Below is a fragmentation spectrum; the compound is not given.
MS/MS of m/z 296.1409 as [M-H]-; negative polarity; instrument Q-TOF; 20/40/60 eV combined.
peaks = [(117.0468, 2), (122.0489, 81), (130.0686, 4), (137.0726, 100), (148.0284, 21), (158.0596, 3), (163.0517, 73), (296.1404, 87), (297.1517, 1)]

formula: C17H19N3O2
smiles: Cc1cc(=O)n(C)cc1NC(=O)N1CCc2ccccc2C1
name: N-(1,4-dimethyl-6-oxo-1,6-dihydropyridin-3-yl)-1,2,3,4-tetrahydroisoquinoline-2-carboxamide
